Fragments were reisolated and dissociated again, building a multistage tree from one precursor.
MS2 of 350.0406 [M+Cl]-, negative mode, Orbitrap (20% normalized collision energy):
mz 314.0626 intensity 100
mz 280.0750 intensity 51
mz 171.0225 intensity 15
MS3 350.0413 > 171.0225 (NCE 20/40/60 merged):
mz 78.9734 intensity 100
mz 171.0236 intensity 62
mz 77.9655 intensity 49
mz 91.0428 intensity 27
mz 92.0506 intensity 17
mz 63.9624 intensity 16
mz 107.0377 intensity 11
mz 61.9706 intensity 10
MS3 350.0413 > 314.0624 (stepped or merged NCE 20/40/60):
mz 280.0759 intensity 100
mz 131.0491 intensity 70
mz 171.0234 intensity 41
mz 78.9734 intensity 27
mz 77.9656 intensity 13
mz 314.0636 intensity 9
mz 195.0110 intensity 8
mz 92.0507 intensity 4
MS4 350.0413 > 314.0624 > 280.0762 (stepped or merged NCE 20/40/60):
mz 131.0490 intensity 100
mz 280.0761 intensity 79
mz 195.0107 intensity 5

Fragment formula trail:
C12H17ClN3O3S2- -(ClH)-> C12H16N3O3S2- -(H2S)-> C12H14N3O3S-
Which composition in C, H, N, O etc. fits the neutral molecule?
C12H17N3O3S2
Can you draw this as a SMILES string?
NS(=O)(=O)c1ccc(NC(=S)NCC2CCCO2)cc1
